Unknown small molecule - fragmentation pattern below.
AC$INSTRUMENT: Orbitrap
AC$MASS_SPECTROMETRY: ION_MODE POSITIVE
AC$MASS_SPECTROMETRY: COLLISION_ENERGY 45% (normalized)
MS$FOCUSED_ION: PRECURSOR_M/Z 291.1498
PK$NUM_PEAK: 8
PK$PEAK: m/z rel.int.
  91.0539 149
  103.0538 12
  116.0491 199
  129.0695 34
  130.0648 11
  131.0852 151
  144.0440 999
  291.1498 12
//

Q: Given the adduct [M+H]+, what is the neutral mass? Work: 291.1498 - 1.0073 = 290.1425 Da.
Formula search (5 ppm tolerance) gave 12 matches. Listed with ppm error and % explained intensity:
C11H20ClFN6 +1.1 ppm, 74%
C16H19FN2O2 -1.8 ppm, 100%
C19H18N2O +2.1 ppm, 100%
C7H21F2N6O2P -2.2 ppm, 78%
Equal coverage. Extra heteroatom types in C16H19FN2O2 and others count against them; C19H18N2O stands (+2.1 ppm, RDBE 12).
Subformula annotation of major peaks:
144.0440 C9H6NO+, loss of C10H13N
131.0852 C10H11+, loss of C9H8N2O
129.0695 C10H9+, loss of C9H10N2O
116.0491 C8H6N+, loss of C11H13NO
91.0539 C7H7+, loss of C12H12N2O; benzyl/tropylium
Fragment-to-structure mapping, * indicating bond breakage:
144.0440 *C(=O)c1cccc(C#N)c1C
131.0852 *CCC(C*)c1ccccc1
129.0695 *CCC(C*)c1ccccc1
116.0491 *c1cccc(C#N)c1C
Solution: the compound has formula C19H18N2O and SMILES Cc1c(C#N)cccc1C(=O)N1CCC(c2ccccc2)C1.
